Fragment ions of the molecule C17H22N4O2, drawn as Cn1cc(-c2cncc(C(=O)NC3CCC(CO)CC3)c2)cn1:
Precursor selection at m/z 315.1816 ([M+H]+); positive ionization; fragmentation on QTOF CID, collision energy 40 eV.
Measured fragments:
mz,intensity,formula
119.061,2,C7H7N2+
128.108,2,C7H14NO+
158.072,9,C9H8N3+
160.088,20,C9H10N3+
186.067,3,C10H8N3O+
188.083,18,C10H10N3O+
203.093,100,C10H11N4O+
315.183,15,C17H23N4O2+
CCS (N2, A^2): 191.1
